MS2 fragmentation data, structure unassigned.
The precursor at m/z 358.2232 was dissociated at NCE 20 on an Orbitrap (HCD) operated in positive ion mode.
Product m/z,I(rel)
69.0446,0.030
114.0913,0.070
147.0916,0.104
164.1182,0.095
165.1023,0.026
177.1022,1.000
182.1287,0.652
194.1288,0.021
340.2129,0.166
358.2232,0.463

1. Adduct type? [M+H]+
2. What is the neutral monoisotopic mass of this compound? 357.2165
3. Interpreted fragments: 340.2129 C19H26N5O+; 182.1287 C9H16N3O+; 177.1022 C10H13N2O+
4. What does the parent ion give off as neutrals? H2O (water) to 340.2129
5. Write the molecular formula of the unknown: C19H27N5O2
6. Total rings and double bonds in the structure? 9
7. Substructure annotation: amide; alcohol; pyrazole
8. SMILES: O=C(CCc1n[nH]c2c1CCCC2)NC1CC(Cn2cccn2)CC1O
